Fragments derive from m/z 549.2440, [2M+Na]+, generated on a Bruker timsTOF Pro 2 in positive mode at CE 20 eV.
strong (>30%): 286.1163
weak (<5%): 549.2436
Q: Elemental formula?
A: C13H17N3O3
